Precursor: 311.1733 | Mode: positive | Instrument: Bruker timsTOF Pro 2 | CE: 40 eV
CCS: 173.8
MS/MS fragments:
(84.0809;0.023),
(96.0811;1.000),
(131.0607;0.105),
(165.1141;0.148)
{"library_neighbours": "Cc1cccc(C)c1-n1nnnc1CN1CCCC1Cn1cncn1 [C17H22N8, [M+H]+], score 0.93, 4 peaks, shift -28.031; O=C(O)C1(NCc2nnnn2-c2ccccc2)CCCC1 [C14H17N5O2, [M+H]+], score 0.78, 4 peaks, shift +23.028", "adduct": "[M+H]+", "formula": "C15H18N8", "precursor_ion": "C15H19N8+", "fragments": "165.1141 C8H13N4+; 96.0811 C6H10N+", "groups": "tertiary amine; benzene ring; pyrrolidine", "smiles": "c1ccc(-n2nnnc2CN2CCCC2Cn2cncn2)cc1"}
